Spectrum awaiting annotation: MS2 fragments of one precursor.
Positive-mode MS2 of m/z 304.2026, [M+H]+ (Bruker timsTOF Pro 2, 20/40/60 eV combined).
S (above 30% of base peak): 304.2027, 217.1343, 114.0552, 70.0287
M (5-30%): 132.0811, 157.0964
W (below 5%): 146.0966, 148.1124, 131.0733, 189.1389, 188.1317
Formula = C17H25N3O2
Name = 4-[4-(2,3-dimethylphenyl)piperazine-1-carbonyl]morpholine
Smiles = N1(C(=O)N2CCOCC2)CCN(c2cccc(C)c2C)CC1
